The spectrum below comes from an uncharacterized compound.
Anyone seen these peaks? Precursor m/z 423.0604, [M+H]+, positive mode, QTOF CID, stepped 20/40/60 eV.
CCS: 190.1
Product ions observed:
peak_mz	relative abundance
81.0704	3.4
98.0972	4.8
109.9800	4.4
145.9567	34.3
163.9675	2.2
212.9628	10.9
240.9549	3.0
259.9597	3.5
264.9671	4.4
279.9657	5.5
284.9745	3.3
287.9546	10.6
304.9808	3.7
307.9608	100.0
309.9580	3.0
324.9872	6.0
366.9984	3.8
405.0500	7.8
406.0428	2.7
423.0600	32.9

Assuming [M+H]+, subtracting the adduct gives 423.0604 - 1.0073 = 422.0531 Da for the neutral.
Within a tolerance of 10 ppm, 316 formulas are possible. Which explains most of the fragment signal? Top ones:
C17H19Cl2F2N2O2P +0.5 ppm, 97%
C10H12F5N6O5P +1.0 ppm, 97%
C16H15Cl2F3N4O2 +1.7 ppm, 95%
The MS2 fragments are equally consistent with C16H15Cl2F3N4O2 and with C10H12F5N6O5P; C16H15Cl2F3N4O2 is the formula (+1.7 ppm, RDBE 9).
The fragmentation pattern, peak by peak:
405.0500 C16H14Cl2F3N4O+, loss of water (H2O)
366.9984 C12H8Cl2F3N4O2+, loss of C4H8
324.9872 C10H6Cl2F3N4O+, loss of C6H10O
307.9608 C10H3Cl2F3N3O+, loss of C6H13NO
304.9808 C10H5Cl2F2N4O+, loss of C6H11FO
284.9745 C10H4Cl2FN4O+, loss of C6H12F2O
279.9657 C9H3Cl2F3N3+, loss of C7H13NO2
98.0972 C6H12N+, loss of C10H4Cl2F3N3O2
81.0704 C6H9+, loss of C10H7Cl2F3N4O2
Substructures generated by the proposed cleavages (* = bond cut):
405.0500 *CC(CC=CC)NC(=O)c1cnn(-c2ncc(Cl)cc2Cl)c1C(F)(F)F
366.9984 *C(CO)NC(=O)c1cnn(-c2ncc(Cl)cc2Cl)c1C(F)(F)F
324.9872 *NC(=O)c1cnn(-c2ncc(Cl)cc2Cl)c1C(F)(F)F
307.9608 *C(=O)c1cnn(-c2ncc(Cl)cc2Cl)c1C(F)(F)F
Name: 1-(3,5-dichloropyridin-2-yl)-N-(1-hydroxyhex-4-en-2-yl)-5-(trifluoromethyl)-1H-pyrazole-4-carboxamide; Formula: C16H15Cl2F3N4O2; SMILES: c1(-n2ncc(C(=O)NC(CO)CC=CC)c2C(F)(F)F)ncc(Cl)cc1Cl
